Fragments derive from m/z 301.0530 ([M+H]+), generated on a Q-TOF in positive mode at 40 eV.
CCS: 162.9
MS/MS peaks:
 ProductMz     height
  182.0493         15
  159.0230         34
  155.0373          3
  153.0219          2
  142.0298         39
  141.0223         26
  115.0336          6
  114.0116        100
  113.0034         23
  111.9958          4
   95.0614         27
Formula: C11H13ClN4O2S
Smiles: Cc1nc(S(=O)(=O)N(C)c2ccc(Cl)cn2)cn1C
Name: N-(5-chloropyridin-2-yl)-N,1,2-trimethyl-1H-imidazole-4-sulfonamide
